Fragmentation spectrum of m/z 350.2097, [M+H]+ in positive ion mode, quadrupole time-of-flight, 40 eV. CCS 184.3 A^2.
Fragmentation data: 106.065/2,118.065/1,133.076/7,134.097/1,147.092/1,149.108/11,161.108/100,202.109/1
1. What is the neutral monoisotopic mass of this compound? 349.2015
2. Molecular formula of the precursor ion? C19H24N7+
3. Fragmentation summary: 161.108 C10H13N2+; 149.108 C9H13N2+; 133.076 C8H9N2+
4. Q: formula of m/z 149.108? C9H13N2+
5. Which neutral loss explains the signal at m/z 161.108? C9H11N5
6. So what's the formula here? C19H23N7
7. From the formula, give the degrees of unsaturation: 12
8. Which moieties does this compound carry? aniline nitrogen; pyridine; pyrrolidine; pyrazole
9. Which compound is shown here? 6-(3,5-dimethyl-1H-pyrazol-1-yl)-N-{[6-(pyrrolidin-1-yl)pyridin-3-yl]methyl}pyrazin-2-amine
10. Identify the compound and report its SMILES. Cc1cc(C)n(-c2cncc(NCc3ccc(N4CCCC4)nc3)n2)n1
